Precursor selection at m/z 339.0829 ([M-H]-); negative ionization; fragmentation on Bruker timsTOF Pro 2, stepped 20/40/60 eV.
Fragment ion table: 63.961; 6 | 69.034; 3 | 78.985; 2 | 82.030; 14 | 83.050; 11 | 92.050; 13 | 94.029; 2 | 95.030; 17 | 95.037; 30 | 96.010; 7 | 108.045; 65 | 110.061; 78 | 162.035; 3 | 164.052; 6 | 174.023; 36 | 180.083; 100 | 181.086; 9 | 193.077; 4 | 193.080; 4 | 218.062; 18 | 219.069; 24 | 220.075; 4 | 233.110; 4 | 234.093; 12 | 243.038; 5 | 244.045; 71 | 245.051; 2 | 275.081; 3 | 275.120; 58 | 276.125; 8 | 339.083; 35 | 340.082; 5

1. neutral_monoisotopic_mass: 340.0893
2. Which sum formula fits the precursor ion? C15H16FN2O4S-
3. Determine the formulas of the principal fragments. 244.045 C10H11FNO3S-, 180.083 C10H11FNO-, 174.023 C6H8NO3S-
4. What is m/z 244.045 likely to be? C10H11FNO3S-
5. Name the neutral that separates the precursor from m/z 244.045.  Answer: C5H5NO
6. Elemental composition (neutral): C15H17FN2O4S
7. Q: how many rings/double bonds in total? 8
8. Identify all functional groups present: amide; sulfone; benzene ring; aryl fluoride
9. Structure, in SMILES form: Cc1cc(CS(=O)(=O)CC(=O)NC(C)c2ccc(F)cc2)no1
